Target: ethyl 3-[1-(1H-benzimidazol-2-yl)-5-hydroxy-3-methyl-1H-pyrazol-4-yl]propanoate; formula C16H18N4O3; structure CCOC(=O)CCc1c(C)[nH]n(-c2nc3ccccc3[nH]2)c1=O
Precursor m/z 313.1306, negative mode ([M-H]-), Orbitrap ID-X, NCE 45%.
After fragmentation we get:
41.003 ... 317
87.044 ... 109
142.040 ... 22
144.056 ... 41
156.056 ... 67
158.035 ... 49
172.051 ... 189
209.046 ... 31
213.077 ... 999
225.077 ... 651
267.088 ... 45
